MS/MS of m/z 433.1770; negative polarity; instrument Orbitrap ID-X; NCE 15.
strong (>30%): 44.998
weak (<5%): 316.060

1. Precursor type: [M+HCOO]-
2. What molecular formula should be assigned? C24H24N2O3
3. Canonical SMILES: Cc1ccc(OCC(O)Cn2c(COc3ccccc3)nc3ccccc32)cc1
